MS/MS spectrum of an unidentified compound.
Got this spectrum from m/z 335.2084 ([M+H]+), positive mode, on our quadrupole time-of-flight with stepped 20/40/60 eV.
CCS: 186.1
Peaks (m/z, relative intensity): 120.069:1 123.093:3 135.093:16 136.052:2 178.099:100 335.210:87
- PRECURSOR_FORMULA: C17H27N4O3+
- Which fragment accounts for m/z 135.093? C8H11N2+
- Which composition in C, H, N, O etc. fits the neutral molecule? C17H26N4O3
- RDBE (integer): 7
- Best-matching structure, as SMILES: O=C(NCc1cnc2n1CCCC2)N1CCOC2(CCOCC2)C1
